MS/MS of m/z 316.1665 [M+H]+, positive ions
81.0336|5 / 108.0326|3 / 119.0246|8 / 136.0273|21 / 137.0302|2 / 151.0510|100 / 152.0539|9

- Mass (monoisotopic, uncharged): 315.1583
- Formula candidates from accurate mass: C9H23ClFN7O2 (+2.0 ppm), C17H21N3O3 (+3.0 ppm), C14H25ClF3NO (+4.9 ppm), C17H21F4N (-5.7 ppm), C17H24ClF2N (+8.5 ppm); 34 CHNOPSFCl formulas within 10 ppm
- Candidate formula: C17H21N3O3
- Best-matching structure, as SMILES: COc1ccc(NC(=O)N(Cc2ccco2)C2CCCC2)cn1
- Instrument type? Bruker timsTOF Pro 2
- Energy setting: 40 eV
- Collision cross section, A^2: 178.6
